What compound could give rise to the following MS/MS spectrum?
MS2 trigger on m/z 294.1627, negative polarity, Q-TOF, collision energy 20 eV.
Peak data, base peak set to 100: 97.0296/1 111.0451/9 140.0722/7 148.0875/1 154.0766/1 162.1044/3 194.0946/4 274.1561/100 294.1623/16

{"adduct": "[M-H]-", "formula": "C15H22FN3O2", "smiles": "Cn1cc2c(n1)CCCC2NC(=O)C1(CF)CCOCC1"}
